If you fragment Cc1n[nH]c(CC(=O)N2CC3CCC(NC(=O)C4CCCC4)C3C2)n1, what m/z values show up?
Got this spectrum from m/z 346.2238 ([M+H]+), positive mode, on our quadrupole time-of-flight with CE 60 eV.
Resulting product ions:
Major | 81.070	96.056	110.097	124.051	127.123
Moderate | 69.070	77.039	79.054
Minor | 80.051	91.055	93.070	108.081	126.066
